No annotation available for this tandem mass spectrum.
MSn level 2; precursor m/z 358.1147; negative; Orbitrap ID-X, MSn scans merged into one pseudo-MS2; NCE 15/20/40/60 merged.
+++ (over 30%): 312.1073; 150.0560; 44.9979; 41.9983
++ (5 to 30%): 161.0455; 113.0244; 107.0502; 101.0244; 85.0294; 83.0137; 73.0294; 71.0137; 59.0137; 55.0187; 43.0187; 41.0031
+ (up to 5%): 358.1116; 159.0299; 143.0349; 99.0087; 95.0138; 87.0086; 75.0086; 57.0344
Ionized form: [M+HCOO]-. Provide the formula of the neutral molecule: C14H19NO7. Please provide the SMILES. c1cccc(C(OC2OC(CO)C(O)C(O)C2O)C(N)=O)c1.
